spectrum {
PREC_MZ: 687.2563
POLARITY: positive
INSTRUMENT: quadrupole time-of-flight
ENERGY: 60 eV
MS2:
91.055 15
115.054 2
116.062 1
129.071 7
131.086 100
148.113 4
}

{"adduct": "[2M+H]+", "formula": "C19H21NO3S", "smiles": "c1(C)cccc(S(=O)(=O)CC(=O)NC(c2ccccc2)C2CC2)c1"}
